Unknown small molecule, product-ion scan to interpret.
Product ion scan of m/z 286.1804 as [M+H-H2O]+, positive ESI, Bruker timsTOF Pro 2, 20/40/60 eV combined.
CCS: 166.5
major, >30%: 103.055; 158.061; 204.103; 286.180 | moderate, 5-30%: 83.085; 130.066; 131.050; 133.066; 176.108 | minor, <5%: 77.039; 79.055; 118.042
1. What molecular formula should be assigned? C18H25NO3
2. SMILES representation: CCN(C(=O)CCc1ccccc1C(=O)O)C1CCCCC1
